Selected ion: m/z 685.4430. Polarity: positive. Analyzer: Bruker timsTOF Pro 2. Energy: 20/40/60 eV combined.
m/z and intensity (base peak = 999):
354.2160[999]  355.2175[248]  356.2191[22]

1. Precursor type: [2M+Na]+
2. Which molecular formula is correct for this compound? C19H29N3O2
3. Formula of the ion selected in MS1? C38H58N6NaO4+
